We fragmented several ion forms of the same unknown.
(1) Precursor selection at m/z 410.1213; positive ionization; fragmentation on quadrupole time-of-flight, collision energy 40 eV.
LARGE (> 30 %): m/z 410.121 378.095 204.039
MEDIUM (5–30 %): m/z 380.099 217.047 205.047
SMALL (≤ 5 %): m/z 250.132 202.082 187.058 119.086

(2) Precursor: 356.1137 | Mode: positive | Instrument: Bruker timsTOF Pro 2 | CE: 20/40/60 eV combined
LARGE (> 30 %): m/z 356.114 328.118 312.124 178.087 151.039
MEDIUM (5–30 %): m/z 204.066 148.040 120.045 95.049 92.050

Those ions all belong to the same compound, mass 387.1321 from 410.1213 as [M+Na]+, 387.1326 from 356.1137 as [M+H-CH3OH]+.
formula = C20H21NO7
fragments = from the [M+Na]+ precursor, 378.095 C19H17NNaO6+; 217.047 C10H10NaO4+; 205.047 C9H10NaO4+; 204.039 C9H9NaO4+
smiles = COC(=O)c1ccc(OC)cc1OCC(=O)Nc1ccc2c(c1)OCCCO2
